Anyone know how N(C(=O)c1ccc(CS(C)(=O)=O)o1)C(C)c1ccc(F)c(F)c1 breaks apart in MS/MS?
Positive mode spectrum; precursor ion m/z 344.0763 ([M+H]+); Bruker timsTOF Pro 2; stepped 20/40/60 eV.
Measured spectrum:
high:
124.0400, 141.0518
mid:
79.0188, 81.0344, 96.0451, 101.0397, 121.0457, 204.0334, 264.0842
low:
75.0242, 91.0551, 115.0362, 139.0361, 187.0064, 193.0470, 344.0769
CCS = 177.7
